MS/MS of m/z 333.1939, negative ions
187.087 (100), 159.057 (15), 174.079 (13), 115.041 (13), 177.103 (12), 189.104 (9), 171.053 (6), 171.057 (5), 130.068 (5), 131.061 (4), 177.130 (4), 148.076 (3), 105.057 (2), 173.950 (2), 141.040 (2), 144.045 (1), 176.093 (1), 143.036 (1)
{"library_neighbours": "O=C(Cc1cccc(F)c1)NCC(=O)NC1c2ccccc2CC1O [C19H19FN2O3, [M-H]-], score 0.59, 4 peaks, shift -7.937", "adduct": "[M-H]-", "neutral_mass": "334.2005", "formula": "C17H26N4O3", "fragments": "189.104 C11H13N2O-, 187.087 C11H11N2O-, 177.103 C10H13N2O-, 174.079 C10H10N2O-, 171.057 C10H7N2O-, 159.057 C9H7N2O-, 131.061 C8H7N2-, 130.068 C9H8N-", "smiles": "O=C(c1ccc(C)c(NCC(=O)NC(=O)NC(C)(C)C)c1)N(C)C", "instrument": "Bruker timsTOF Pro 2", "collision_energy": "60 eV", "ccs": "194.8"}
